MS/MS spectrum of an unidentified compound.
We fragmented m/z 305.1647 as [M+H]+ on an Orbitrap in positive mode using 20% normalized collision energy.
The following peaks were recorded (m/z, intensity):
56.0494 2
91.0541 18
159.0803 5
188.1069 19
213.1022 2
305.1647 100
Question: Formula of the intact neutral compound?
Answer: C20H20N2O
Question: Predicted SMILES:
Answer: N#CC1OC2(CCN(Cc3ccccc3)CC2)c2ccccc21
